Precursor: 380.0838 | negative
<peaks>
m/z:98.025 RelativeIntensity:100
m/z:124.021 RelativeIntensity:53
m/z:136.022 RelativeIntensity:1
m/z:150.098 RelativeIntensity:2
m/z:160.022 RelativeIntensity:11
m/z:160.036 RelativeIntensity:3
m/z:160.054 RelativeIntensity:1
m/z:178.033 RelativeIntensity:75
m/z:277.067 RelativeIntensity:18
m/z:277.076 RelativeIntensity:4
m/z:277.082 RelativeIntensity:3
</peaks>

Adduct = [M+Cl]-
Neutral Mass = 345.1147
Formula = C17H19N3O3S
Fragments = 160.022 C9H6NS-, 98.025 C4H4NO2-
Smiles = CC(CNC(=O)CCN1C(=O)CCC1=O)c1nc2ccccc2s1
Instrument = Bruker timsTOF Pro 2
Collision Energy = 40 eV
Ccs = 184.4
